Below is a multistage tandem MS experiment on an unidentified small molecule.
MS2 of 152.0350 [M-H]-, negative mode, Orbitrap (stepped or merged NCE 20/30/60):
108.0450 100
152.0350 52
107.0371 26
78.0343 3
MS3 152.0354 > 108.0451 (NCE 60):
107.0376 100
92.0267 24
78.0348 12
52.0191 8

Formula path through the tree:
C7H6NO3- -(CO2)-> C6H6NO-
{"formula": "C7H7NO3", "smiles": "Nc1ccc(O)c(C(=O)O)c1", "name": "5-Aminosalicylic acid"}
